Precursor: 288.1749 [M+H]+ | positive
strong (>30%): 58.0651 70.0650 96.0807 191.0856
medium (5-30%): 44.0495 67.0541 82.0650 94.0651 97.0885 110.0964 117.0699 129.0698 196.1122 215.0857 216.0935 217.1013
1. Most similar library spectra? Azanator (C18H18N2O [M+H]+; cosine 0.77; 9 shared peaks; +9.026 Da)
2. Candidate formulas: C21H21N (+0.8 ppm), C8H20F3N7O (-1.8 ppm), C13H25N3O2S (+3.0 ppm); 7 CHNOPSFCl formulas within 5 ppm
3. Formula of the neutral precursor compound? C21H21N
4. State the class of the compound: Benzenoids > Dibenzocycloheptenes
5. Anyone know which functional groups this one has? tertiary amine, benzene ring
6. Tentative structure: CN1CCC(=C2c3ccccc3C=Cc3ccccc32)CC1
7. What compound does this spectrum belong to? Cyproheptadine
8. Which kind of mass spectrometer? Orbitrap ID-X
9. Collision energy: NCE 45
